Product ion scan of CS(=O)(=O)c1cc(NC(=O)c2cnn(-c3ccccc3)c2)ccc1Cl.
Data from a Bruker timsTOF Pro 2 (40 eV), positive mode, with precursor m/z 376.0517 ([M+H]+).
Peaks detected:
171.056[1.00]; 145.077[0.10]; 144.045[0.07]; 104.050[0.03]; 116.050[0.02]; 203.988[0.02]; 128.050[0.02].
CCS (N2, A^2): 180.2
